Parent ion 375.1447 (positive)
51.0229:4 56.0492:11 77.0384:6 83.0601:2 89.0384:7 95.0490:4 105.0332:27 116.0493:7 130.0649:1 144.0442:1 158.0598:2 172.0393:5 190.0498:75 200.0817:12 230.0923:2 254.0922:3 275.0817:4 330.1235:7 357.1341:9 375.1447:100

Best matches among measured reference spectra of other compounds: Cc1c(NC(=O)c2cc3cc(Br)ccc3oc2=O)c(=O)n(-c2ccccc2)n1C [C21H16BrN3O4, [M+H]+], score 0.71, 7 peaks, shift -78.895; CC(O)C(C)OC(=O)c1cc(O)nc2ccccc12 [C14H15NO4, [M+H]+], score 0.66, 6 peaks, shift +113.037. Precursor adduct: [M+H]+. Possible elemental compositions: C17H23FO8 (-0.7 ppm), C21H18N4O3 (-1.2 ppm), C18H24F2O4S (+2.9 ppm), C15H29Cl2FN2OS (+3.4 ppm); 53 CHNOPSFCl formulas within 5 ppm. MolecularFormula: C21H18N4O3. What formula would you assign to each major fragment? 357.1341 C21H17N4O2+; 200.0817 C11H10N3O+; 172.0393 C10H6NO2+; 116.0493 C8H6N+; 77.0384 C6H5+. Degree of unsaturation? 15. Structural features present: amide, benzene ring, pyrazole. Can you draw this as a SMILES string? n1(C)c(C)c(NC(=O)c2cc(-c3ccccc3)on2)c(=O)n1-c1ccccc1. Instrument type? Orbitrap ID-X, MSn scans merged into one pseudo-MS2. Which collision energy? NCE 15/20/30/40/60 merged.
